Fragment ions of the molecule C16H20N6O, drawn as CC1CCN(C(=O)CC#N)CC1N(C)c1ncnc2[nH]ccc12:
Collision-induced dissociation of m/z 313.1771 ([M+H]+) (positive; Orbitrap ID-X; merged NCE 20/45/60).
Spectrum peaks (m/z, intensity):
m/z (Th),rel_int,assignment
313.1769,1.00,C16H21N6O+
149.0820,0.75,C7H9N4+
98.0962,0.23,C6H12N+
173.0821,0.19,C9H9N4+
81.0696,0.08,C6H9+
56.0493,0.06,C3H6N+
165.1021,0.05,C9H13N2O+
124.0755,0.05,C7H10NO+
134.0585,0.04,C6H6N4+
132.0554,0.04,C7H6N3+
93.0444,0.03,C5H5N2+
69.0696,0.03,C5H9+
122.0711,0.03,C6H8N3+
82.0648,0.02,C5H8N+
79.0539,0.02,C6H7+
174.0899,0.02,C9H10N4+
